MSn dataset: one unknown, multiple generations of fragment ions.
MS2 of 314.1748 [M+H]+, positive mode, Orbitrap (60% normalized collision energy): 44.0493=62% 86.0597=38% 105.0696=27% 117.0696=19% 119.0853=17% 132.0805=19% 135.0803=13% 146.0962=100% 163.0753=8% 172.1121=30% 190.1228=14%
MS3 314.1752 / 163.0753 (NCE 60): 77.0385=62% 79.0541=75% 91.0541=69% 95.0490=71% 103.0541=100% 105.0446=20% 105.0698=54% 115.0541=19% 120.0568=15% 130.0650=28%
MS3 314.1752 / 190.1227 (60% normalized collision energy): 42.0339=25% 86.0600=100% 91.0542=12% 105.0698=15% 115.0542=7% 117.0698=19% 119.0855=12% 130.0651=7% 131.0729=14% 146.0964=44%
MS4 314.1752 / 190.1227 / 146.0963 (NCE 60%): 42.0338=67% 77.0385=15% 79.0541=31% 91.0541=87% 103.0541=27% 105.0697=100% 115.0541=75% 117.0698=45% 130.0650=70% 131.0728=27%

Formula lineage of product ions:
C19H24NO3+, minus C9H13NO gives C10H11O2+
C19H24NO3+, minus C7H8O2 gives C12H16NO+, minus C2H4O gives C10H12N+
formula: C19H23NO3
smiles: OC(COc1cccc(OC)c1)CN1CCc2ccccc2C1
